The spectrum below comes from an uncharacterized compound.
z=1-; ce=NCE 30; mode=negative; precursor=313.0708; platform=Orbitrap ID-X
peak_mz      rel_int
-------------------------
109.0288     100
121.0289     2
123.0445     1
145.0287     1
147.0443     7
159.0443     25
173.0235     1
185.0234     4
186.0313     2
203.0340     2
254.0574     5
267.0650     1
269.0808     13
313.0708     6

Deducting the [M-H]- adduct from the precursor gives 313.0708 + 1.0073 = 314.0781 Da.
Candidates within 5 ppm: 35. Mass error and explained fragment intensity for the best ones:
C15H16F2O3S -2.4 ppm, 100%
C17H14O6 -3.1 ppm, 100%
C8H16FN4O6P -3.4 ppm, 100%
C9H16ClFN4O5 -4.0 ppm, 93%
Coverage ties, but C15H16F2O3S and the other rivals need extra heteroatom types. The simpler C17H14O6 is right (-3.1 ppm; RDBE 11).
Reading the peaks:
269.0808 C16H13O4-, loss of carbon dioxide (CO2)
185.0234 C11H5O3-, loss of C6H8O3
159.0443 C10H7O2-, loss of C7H6O4
147.0443 C9H7O2-, loss of C8H6O4
109.0288 C6H5O2-, loss of C11H8O4
Class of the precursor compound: Phenylpropanoids and polyketides > Stilbenes
Natural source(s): Salvia miltiorrhiza
The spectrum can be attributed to salvianolic acid F, C17H14O6, O=C(O)C=Cc1ccc(O)c(O)c1C=Cc1ccc(O)c(O)c1.
